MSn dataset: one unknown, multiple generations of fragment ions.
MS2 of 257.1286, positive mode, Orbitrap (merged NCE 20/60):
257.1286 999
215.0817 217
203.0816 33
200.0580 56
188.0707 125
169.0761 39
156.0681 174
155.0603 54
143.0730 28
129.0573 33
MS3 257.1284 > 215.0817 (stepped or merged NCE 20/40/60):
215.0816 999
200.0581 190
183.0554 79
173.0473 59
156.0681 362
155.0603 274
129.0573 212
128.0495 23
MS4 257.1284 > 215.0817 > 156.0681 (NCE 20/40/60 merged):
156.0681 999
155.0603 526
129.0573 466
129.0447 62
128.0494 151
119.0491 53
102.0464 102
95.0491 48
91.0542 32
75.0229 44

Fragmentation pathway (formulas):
C15H17N2O2+ -(C3H6)-> C12H11N2O2+ -(C2H3O2)-> C10H8N2+
Adduct	[M+H]+
Formula	C15H16N2O2
Smiles	O(C)C(=O)c1ccc2nccc(N3CCCC3)c2c1
